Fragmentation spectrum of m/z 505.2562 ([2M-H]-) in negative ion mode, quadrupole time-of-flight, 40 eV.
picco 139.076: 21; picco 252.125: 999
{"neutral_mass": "253.1314", "formula": "C13H19NO4", "rdbe": "5", "name": "4-{bicyclo[4.1.0]heptane-7-carbonyl}morpholine-2-carboxylic acid", "smiles": "O1CCN(C(=O)C2C3CCCCC32)CC1C(=O)O"}
